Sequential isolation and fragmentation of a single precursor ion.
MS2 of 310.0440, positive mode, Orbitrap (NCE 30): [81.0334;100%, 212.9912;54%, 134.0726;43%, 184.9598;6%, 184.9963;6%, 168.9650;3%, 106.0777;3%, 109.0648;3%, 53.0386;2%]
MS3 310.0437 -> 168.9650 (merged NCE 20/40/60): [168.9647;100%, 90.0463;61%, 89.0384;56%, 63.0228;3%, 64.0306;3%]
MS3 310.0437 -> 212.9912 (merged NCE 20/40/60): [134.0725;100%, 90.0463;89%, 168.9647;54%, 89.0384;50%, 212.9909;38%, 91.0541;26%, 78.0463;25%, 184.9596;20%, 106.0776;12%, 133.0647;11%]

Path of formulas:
C14H17BrNO2+ -(C7H11NO2)-> C7H6Br+
C14H17BrNO2+ -(C5H7NO)-> C9H10BrO+
Determine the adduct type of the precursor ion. [M+H]+
Assigned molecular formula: C14H16BrNO2
Propose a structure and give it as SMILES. c1(OCC)ccc(Br)cc1CNCc1ccco1
